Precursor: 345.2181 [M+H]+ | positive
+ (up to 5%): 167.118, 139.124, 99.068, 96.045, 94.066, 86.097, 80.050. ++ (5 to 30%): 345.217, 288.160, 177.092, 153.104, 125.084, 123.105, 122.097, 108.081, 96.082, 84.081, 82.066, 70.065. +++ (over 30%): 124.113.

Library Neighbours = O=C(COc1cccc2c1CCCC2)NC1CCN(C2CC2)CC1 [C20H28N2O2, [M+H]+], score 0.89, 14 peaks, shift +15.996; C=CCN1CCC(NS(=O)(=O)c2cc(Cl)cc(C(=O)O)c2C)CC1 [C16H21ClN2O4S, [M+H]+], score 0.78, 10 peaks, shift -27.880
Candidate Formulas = C20H28N2O3 (+2.4 ppm), C16H32F3O2P (+4.7 ppm), C14H29N6O2P (+5.4 ppm), C18H27F3N2O (+9.5 ppm); 26 CHNOPSFCl formulas within 10 ppm
Formula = C20H28N2O3
Fragments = 124.113 C8H14N+, 123.105 C8H13N+, 84.081 C5H10N+
Diagnostic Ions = 84.081 = tetrahydropyridinium (piperidine type)
Groups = amide, tertiary amine, benzene ring, piperidine
Smiles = c1cc(OCC(=O)NC2CCN(C3CC3)CC2)ccc1OCC1CC1
Instrument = Bruker timsTOF Pro 2
Collision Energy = 40 eV
Ccs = 197.0
